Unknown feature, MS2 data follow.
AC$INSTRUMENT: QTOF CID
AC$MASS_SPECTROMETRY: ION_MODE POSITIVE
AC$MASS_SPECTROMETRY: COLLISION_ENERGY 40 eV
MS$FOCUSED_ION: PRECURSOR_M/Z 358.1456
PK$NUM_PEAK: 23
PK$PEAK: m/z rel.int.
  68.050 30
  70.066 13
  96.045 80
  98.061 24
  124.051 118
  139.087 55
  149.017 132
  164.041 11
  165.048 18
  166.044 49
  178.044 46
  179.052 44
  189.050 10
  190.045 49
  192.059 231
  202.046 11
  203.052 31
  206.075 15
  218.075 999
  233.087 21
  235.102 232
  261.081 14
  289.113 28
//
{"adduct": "[M+H]+", "formula": "C16H19N7OS", "name": "2-(1-methyl-1H-1,2,3-triazol-5-yl)-1-(4-{6-methylthieno[2,3-d]pyrimidin-4-yl}piperazin-1-yl)ethan-1-one", "smiles": "Cc1cc2c(N3CCN(C(=O)Cc4cnnn4C)CC3)ncnc2s1"}
